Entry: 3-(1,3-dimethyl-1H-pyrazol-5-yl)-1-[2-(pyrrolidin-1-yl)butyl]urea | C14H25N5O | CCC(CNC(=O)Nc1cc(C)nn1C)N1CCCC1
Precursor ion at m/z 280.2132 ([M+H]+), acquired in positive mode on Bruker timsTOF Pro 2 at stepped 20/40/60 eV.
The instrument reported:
mass: 72.081 height: 0.105
mass: 112.087 height: 0.622
mass: 126.128 height: 0.108
mass: 127.087 height: 0.073
mass: 138.067 height: 0.219
mass: 169.134 height: 1.000
mass: 209.140 height: 0.112
mass: 280.214 height: 0.201
